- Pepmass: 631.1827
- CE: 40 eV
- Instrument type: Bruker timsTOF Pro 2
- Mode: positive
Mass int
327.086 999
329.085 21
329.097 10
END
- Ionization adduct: [2M+Na]+
- Molecular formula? C17H12N4O2
